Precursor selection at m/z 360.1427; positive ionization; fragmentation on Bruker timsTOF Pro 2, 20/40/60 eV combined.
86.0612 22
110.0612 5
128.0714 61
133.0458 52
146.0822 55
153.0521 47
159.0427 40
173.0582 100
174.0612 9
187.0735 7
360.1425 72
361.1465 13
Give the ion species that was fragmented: [M+H]+
What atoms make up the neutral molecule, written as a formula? C17H20F3NO4
Key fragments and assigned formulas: 173.0582 C9H8F3+; 159.0427 C8H6F3+; 146.0822 C6H12NO3+; 128.0714 C6H10NO2+; 86.0612 C4H8NO+
Name: 2-(4-{3-[4-(trifluoromethyl)phenyl]butanoyl}morpholin-2-yl)acetic acid
Structure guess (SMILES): CC(CC(=O)N1CCOC(CC(=O)O)C1)c1ccc(C(F)(F)F)cc1
